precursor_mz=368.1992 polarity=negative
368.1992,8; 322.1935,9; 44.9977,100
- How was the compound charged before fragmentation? [M+HCOO]-
- Give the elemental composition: C17H26FN3O2
- Please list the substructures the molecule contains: alcohol, tertiary amine, urea, benzene ring, aryl fluoride
- What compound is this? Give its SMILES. CN(CCNC(=O)NCC(O)c1cccc(F)c1)C1CCCC1
- Instrument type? Orbitrap ID-X
- Energy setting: NCE 15%
